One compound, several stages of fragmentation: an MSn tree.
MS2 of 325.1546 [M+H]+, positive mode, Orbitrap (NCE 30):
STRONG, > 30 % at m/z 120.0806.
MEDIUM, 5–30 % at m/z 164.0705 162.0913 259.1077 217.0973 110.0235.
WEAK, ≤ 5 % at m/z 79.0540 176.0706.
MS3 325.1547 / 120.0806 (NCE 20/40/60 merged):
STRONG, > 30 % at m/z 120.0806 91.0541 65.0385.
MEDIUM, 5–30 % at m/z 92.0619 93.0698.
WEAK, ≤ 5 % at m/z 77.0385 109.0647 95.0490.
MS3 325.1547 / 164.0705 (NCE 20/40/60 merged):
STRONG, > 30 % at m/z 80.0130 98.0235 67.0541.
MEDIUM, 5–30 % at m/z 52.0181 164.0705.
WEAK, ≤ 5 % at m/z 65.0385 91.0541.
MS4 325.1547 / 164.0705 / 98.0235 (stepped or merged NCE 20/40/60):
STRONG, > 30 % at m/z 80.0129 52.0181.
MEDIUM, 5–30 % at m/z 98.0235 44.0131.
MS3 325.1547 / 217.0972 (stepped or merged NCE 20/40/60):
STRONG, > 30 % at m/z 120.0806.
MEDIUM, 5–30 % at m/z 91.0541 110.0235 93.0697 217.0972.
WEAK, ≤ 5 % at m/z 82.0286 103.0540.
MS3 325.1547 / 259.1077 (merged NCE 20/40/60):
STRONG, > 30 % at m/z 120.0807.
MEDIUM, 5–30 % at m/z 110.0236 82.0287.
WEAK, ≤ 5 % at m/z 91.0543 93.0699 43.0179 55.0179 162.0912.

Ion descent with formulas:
C19H21N2O3+, minus C11H11NO3 gives C8H10N+
C19H21N2O3+, minus C10H11NO gives C9H10NO2+, minus C5H6 gives C4H4NO2+
C19H21N2O3+, minus C7H8O gives C12H13N2O2+
C19H21N2O3+, minus C5H6 gives C14H15N2O3+
Predicted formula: C19H20N2O3. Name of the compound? N-[(1,3-dioxo-1,3,3a,4,7,7a-hexahydro-2H-4,7-methanoisoindol-2-yl)methyl]-N-(4-methylphenyl)acetamide. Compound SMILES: CC(=O)N(CN1C(=O)C2C3C=CC(C3)C2C1=O)c1ccc(C)cc1.
